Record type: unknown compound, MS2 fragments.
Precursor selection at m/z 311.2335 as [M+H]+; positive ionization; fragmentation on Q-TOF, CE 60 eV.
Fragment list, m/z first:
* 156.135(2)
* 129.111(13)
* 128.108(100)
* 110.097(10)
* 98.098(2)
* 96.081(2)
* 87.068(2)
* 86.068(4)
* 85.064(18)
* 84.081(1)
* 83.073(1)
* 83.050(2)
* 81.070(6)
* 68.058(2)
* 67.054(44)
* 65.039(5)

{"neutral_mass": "310.2256", "precursor_ion": "C17H31N2O3+", "fragments": "128.108 C7H14NO+; 85.064 C5H9O+; 67.054 C5H7+", "formula": "C17H30N2O3", "rdbe": "4", "groups": "amide; alcohol; tertiary amine; piperidine", "smiles": "C(C(=O)N1CCCC2C(O)C(C)(C)C21)N(C)C1CCCC1O"}
